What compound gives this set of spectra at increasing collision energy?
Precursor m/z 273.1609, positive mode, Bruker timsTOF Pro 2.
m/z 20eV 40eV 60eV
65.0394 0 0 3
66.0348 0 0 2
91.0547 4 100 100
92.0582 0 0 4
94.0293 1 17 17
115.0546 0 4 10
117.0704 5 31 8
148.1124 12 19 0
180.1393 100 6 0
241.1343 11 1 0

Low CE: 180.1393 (C11H18NO+) most intense. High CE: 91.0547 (C7H7+) most intense.
1. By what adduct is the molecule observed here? [M+H]+
2. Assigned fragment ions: 241.1343 C15H17N2O+, 180.1393 C11H18NO+, 148.1124 C10H14N+, 117.0704 C9H9+, 115.0546 C9H7+, 94.0293 C5H4NO+, 91.0547 C7H7+
3. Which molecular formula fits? C16H20N2O2
4. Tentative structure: N(C)(C(=O)c1ccc[nH]1)C(COC)Cc1ccccc1
5. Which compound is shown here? N-(1-methoxy-3-phenylpropan-2-yl)-N-methyl-1H-pyrrole-2-carboxamide
